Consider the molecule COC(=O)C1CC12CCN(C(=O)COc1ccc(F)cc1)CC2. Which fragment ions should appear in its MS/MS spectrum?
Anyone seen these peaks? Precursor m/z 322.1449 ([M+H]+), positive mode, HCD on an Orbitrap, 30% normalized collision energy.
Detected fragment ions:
178.0863	999	C10H12NO2+
138.0913	427	C8H12NO+
109.0647	248	C7H9O+
262.1236	231	C15H17FNO2+
150.0913	151	C9H12NO+
166.0663	141	C9H9FNO+
168.1020	131	C9H14NO2+
125.0396	130	C7H6FO+
182.0613	107	C9H9FNO2+
290.1187	106	C16H17FNO3+
121.0647	87	C8H9O+
93.0698	74	C7H9+
322.1447	47	C17H21FNO4+
120.0808	45	C8H10N+
125.0834	43	C7H11NO+
182.1175	35	C10H16NO2+
44.0495	34	C2H6N+
151.0991	33	C9H13NO+
122.0964	28	C8H12N+
152.1070	25	C9H14NO+
